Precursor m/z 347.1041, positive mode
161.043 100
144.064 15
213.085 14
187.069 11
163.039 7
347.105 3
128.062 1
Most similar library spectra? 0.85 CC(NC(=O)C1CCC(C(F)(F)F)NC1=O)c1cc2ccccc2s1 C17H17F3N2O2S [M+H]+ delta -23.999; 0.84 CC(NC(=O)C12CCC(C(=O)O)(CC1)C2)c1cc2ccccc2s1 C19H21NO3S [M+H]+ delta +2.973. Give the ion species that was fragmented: [M+H]+. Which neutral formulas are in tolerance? C15H17F3N2O2S (+1.6 ppm), C13H19F4O4P (+3.2 ppm), C12H15F5N2O4 (+4.7 ppm), C13H24Cl2O6 (+5.3 ppm); 100 CHNOPSFCl formulas within 10 ppm. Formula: C15H17F3N2O2S. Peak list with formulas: 213.085 C7H12F3N2O2+; 144.064 C4H9F3NO+. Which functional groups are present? alcohol; urea; benzene ring; thiophene; trifluoromethyl. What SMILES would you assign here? CC(NC(=O)NCCC(O)C(F)(F)F)c1csc2ccccc12. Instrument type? Bruker timsTOF Pro 2. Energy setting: 20 eV. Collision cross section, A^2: 171.1.
